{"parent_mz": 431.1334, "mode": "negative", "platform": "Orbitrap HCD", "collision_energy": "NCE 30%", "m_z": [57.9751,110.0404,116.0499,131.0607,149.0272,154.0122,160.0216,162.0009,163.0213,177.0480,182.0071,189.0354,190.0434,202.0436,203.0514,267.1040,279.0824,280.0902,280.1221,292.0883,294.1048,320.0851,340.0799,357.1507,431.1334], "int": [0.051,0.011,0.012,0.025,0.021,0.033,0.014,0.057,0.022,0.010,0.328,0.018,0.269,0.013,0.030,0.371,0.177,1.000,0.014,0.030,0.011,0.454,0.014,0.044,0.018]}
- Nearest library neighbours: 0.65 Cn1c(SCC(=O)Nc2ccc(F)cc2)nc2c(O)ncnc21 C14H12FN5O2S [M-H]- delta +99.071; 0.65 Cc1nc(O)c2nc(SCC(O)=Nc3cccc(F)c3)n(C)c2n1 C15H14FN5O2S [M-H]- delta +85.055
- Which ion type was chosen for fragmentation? [M-H]-
- neutral_monoisotopic_mass: 432.1420
- Write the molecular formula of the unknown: C24H21FN4OS
- Annotate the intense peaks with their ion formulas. 320.0851 C18H14N3OS-, 57.9751 CNS-
- Groups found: amide; thioether; benzene ring; aryl fluoride
- Predicted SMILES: O=C(CSc1nnc(Cc2ccccc2)n1Cc1ccccc1)Nc1ccc(F)cc1
